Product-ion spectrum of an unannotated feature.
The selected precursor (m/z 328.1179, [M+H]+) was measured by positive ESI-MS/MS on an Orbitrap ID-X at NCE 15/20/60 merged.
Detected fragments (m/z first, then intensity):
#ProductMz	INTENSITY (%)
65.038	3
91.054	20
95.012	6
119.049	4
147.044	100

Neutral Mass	327.1107
Precursor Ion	C18H18NO5+
Fragments	147.044 C9H7O2+, 119.049 C8H7O+, 91.054 C7H7+
Formula	C18H17NO5
Rdbe	11
Groups	amide, methoxy, benzene ring, furan
Smiles	o1cccc1-c1ccc(CNC(=O)COc2ccccc2OC)o1
